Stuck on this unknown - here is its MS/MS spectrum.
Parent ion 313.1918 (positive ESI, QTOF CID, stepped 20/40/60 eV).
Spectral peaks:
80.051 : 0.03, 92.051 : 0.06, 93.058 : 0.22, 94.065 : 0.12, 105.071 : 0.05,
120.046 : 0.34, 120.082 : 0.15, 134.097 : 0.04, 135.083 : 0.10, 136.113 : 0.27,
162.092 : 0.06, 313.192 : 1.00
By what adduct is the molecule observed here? [M+H]+
Assigned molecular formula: C19H24N2O2
Chemical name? N-[2-(4-methoxyphenyl)ethyl]-3-methyl-2-(pyridin-4-yl)butanamide
Structural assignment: COc1ccc(CCNC(=O)C(c2ccncc2)C(C)C)cc1
